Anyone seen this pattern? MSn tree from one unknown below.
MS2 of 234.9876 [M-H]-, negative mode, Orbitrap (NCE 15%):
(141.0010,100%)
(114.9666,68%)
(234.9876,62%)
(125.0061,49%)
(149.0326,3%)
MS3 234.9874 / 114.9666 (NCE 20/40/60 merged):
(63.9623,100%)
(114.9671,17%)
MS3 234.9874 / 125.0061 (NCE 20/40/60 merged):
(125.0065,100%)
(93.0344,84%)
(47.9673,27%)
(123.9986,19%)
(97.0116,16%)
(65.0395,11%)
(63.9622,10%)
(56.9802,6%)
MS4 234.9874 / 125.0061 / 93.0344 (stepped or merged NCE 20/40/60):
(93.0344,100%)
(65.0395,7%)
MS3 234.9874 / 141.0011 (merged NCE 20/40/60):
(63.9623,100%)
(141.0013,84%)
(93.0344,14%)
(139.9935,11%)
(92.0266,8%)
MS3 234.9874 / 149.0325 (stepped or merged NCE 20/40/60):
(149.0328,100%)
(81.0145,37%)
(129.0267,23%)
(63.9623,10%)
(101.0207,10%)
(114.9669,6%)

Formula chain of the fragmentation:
C8H5F2O4S-, minus C7H4O2 gives CHF2O2S-
C8H5F2O4S-, minus C2F2O3 gives C6H5OS-, minus S gives C6H5O-
C8H5F2O4S-, minus C2F2O2 gives C6H5O2S-
- Deduce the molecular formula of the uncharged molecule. C8H6F2O4S
- Output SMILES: c1(S(=O)(=O)C(F)F)cccc(C(=O)O)c1
